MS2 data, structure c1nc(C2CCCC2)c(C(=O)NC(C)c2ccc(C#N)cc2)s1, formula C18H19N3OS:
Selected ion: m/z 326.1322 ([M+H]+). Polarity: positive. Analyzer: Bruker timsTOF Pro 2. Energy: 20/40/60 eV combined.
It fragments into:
Peak m/z	326.133	154.069	197.075	98.006	112.022	136.076	91.055	125.040	130.065	152.053	103.055	77.039	119.050	180.048	86.006
Abundance	1000	315	134	113	76	71	69	69	52	34	32	32	29	22	21
Ion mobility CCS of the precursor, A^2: 186.5
